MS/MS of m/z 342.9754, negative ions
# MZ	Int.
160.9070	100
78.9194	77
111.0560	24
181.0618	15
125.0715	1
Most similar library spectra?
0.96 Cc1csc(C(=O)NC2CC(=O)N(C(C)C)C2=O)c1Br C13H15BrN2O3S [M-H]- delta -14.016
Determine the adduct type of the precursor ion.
[M-H]-
So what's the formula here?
C12H13BrN2O3S
Peak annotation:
160.9070 C4H2BrS-, 111.0560 C5H7N2O-, 78.9194 Br-
2D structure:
CC(C)N1C(=O)CC(NC(=O)c2sccc2Br)C1=O
Instrument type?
Bruker timsTOF Pro 2
Energy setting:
40 eV
Collision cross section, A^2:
168.9
